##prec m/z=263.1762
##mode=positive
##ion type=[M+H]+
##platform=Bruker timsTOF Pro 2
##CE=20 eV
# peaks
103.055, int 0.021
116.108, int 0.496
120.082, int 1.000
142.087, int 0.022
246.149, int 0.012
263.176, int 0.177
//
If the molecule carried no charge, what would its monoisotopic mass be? 262.1681
Q: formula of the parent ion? C15H23N2O2+
Peak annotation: 120.082 C8H10N+, 116.108 C6H14NO+
What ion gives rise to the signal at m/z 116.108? C6H14NO+
Seeing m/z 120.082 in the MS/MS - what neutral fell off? C7H13NO2
Motif-indicating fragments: 120.082 = phenylalanine immonium
Formula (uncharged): C15H22N2O2
Index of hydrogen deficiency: 6
Which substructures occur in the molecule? amide; primary amine; benzene ring; morpholine
Structure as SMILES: CCC1CN(C(=O)C(N)Cc2ccccc2)CCO1
